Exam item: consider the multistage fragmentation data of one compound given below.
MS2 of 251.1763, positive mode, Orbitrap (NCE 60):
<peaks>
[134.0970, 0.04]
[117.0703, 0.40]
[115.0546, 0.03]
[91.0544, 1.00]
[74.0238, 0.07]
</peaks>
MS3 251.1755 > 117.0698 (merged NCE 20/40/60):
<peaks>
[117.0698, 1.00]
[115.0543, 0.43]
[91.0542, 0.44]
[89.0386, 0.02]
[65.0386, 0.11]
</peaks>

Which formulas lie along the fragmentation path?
C14H23N2O2+ -(C5H14N2O2)-> C9H9+
1. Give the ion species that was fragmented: [M+H]+
2. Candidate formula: C14H22N2O2
3. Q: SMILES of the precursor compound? CC(C)(C)OC(=O)NCC(N)Cc1ccccc1
